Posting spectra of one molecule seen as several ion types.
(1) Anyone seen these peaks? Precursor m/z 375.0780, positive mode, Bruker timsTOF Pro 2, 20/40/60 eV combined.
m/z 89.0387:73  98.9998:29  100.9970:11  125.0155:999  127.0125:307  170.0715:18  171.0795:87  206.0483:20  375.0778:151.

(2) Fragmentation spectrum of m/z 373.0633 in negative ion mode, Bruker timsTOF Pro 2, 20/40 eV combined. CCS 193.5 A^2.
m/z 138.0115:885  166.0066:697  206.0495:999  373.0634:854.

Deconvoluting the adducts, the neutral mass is 374.0707 from 375.0780 as [M+H]+, 374.0706 from 373.0633 as [M-H]-.
1. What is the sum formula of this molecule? C18H16Cl2N4O
2. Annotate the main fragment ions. from the [M-H]- precursor, 206.0495 C10H9ClN3-, 166.0066 C8H5ClNO-, 138.0115 C7H5ClN-
3. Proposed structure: Cc1cc(C)n(-c2ccc(Cl)c(C(=O)NCc3ccc(Cl)cc3)n2)n1
